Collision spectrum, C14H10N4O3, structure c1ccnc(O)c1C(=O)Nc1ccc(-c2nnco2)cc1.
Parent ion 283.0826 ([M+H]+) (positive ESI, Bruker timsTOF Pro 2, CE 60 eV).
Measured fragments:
65.0388	10
66.0336	8
67.0176	4
92.0498	62
93.0340	4
94.0289	96
120.0448	94
122.0239	100
